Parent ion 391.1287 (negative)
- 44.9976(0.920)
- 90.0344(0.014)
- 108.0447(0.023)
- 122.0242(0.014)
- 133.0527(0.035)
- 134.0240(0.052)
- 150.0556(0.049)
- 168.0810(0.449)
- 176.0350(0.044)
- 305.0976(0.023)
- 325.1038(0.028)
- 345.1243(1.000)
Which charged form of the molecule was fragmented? [M+HCOO]-. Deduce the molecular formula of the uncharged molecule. C21H18N2O3. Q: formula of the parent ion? C22H19N2O5-. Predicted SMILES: CC(=O)Nc1cccc(OC(=O)N(c2ccccc2)c2ccccc2)c1. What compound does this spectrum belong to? 3-(acetylamino)phenyl diphenylcarbamate. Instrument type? Orbitrap ID-X, MSn scans merged into one pseudo-MS2. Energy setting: NCE 15/20/40/60 merged.
